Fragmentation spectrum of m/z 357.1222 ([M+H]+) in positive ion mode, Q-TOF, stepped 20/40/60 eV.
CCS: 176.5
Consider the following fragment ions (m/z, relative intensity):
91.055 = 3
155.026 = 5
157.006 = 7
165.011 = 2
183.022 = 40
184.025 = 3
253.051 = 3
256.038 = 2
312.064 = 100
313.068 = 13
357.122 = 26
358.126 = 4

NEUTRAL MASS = 356.1139
PRECURSOR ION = C16H22ClN2O5+
FRAGMENTS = 312.064 C14H15ClNO5+; 183.022 C9H8ClO2+; 157.006 C7H6ClO2+; 155.026 C8H8ClO+
NEUTRAL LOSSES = C2H7N (dimethylamine or ethylamine) to 312.064
DIAGNOSTIC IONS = 91.055 = benzyl/tropylium
FORMULA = C16H21ClN2O5
RDBE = 7
GROUPS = carboxylic acid, amide, tertiary amine, benzene ring, aryl chloride
SMILES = CN(C)CCN(CC(=O)O)C(=O)Cc1cc(Cl)c2c(c1)OCCO2
